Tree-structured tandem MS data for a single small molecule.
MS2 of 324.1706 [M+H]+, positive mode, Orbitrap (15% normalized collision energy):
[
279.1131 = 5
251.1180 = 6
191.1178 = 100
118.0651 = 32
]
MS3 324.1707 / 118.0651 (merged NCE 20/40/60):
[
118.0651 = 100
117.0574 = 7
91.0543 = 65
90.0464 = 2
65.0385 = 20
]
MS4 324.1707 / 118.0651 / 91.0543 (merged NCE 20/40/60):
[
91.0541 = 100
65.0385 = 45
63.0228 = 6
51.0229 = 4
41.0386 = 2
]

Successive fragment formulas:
C19H22N3O2+, minus C11H14N2O2 gives C8H8N+, minus CHN gives C7H7+
Which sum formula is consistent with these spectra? C19H21N3O2. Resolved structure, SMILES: CCNC(=O)C1Cc2ccccc2N1C(=O)NCc1ccccc1.
